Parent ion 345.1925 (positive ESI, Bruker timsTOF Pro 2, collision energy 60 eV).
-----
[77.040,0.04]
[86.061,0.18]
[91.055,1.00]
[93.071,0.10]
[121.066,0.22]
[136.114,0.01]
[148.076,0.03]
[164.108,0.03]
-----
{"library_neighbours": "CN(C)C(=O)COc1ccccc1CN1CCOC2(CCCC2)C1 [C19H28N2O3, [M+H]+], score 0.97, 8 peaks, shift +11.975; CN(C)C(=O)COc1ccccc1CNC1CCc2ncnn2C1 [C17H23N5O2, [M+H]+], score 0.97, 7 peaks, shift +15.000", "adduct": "[M+H]+", "formula": "C18H24N4O3", "smiles": "Cc1noc(C2CCN(Cc3ccccc3OCC(=O)N(C)C)C2)n1"}
